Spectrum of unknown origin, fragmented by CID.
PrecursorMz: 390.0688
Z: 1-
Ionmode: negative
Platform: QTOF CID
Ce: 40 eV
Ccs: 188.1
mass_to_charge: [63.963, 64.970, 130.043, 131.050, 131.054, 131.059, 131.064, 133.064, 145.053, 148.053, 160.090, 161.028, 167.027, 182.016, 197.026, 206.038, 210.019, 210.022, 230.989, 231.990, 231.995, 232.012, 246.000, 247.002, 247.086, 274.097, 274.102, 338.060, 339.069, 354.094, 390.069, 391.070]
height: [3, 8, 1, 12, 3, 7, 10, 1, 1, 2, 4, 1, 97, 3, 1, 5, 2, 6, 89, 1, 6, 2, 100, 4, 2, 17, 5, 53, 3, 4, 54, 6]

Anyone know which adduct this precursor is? [M-H]-. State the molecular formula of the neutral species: C18H18ClN3O3S. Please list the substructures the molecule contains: sulfonamide; benzene ring; pyridine; imidazole; aryl chloride. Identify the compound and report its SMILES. Cc1cccc2nc(CNS(=O)(=O)c3cc(Cl)c4c(c3)CC(C)O4)cn12.
